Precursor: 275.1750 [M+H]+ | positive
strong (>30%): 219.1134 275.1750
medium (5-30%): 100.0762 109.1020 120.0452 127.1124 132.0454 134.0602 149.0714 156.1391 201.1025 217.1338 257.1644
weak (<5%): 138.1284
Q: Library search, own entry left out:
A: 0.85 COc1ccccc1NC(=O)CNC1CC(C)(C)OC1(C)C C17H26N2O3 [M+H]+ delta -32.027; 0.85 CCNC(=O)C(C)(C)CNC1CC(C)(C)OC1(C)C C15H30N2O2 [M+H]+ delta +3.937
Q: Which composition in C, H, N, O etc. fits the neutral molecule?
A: C16H22N2O2
Q: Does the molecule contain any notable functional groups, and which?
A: secondary amine; benzene ring
Q: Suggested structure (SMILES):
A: CC1(C)CC(NCc2nc3ccccc3o2)C(C)(C)O1
Q: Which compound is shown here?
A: N-[(1,3-benzoxazol-2-yl)methyl]-2,2,5,5-tetramethyloxolan-3-amine
Q: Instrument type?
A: Bruker timsTOF Pro 2
Q: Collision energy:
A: 20 eV
Q: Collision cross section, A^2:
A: 160.5
